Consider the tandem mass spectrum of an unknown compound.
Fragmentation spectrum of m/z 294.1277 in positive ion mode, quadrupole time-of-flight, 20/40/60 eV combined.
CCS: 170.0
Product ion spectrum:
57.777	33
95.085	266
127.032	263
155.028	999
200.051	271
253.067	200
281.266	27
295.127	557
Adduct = [M+H-H2O]+
Formula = C14H21N3O3S
Smiles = Cc1nc(NC(=O)C(=O)NCC2(O)CCCCC2)sc1C
Name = N-(4,5-dimethyl-1,3-thiazol-2-yl)-N'-[(1-hydroxycyclohexyl)methyl]ethanediamide
